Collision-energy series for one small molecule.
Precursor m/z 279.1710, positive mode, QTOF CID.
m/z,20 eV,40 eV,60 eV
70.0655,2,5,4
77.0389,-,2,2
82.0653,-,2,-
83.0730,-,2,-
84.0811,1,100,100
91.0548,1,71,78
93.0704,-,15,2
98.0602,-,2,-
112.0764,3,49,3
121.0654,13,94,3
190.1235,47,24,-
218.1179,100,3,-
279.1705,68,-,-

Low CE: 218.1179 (C13H16NO2+) most intense. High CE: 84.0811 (C5H10N+) most intense.
{"adduct": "[M+H]+", "fragments": "218.1179 C13H16NO2+, 190.1235 C12H16NO+, 121.0654 C8H9O+, 112.0764 C6H10NO+, 93.0704 C7H9+, 91.0548 C7H7+, 84.0811 C5H10N+", "formula": "C15H22N2O3", "smiles": "C(=O)(COc1ccccc1CNCCO)N1CCCC1"}
